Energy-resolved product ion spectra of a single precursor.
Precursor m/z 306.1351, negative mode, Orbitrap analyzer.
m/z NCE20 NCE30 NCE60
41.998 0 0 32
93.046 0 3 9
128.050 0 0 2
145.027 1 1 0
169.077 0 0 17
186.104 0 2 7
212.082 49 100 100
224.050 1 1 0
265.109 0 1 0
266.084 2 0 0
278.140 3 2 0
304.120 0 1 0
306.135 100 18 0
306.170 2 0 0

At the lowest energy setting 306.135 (C17H16N5O-) is the base peak; at the highest, 212.082 (C12H10N3O-) is.
Determine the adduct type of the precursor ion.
[M-H]-
Formula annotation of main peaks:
212.082 C12H10N3O-, 169.077 C11H9N2-, 41.998 CNO-
What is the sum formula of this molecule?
C17H17N5O
Molecular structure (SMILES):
Cc1cnc(C(=O)Nc2cccc(-c3nc(C)c(C)[nH]3)c2)cn1
